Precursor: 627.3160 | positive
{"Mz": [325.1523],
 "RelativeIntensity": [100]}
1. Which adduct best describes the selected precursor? [2M+Na]+
2. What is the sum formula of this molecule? C17H22N2O3
3. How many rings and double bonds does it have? 8
4. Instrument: Bruker timsTOF Pro 2
5. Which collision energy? 20 eV
6. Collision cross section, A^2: 254.5
